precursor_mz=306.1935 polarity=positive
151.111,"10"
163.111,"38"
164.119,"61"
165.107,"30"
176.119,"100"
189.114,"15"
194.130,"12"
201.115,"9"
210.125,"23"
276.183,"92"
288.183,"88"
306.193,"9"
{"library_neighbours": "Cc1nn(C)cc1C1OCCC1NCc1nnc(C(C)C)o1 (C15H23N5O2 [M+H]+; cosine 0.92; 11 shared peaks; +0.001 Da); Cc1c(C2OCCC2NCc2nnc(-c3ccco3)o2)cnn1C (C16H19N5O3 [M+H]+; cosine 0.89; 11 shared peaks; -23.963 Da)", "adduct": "[M+H]+", "candidate_formulas": "C12H24FN5O3 (-0.3 ppm), C15H23N5O2 (+3.4 ppm), C15H31NOS2 (+5.0 ppm), C10H24ClN9 (+6.2 ppm), C12H27N5O2S (-7.6 ppm); 12 CHNOPSFCl formulas within 10 ppm", "formula": "C15H23N5O2", "groups": "secondary amine, pyrazole", "name": "(2R,3S)-2-(1,5-dimethyl-1H-pyrazol-4-yl)-N-{[5-(propan-2-yl)-1,3,4-oxadiazol-2-yl]methyl}oxolan-3-amine", "smiles": "Cc1c(C2OCCC2NCc2nnc(C(C)C)o2)cnn1C", "instrument": "Bruker timsTOF Pro 2", "collision_energy": "20 eV"}
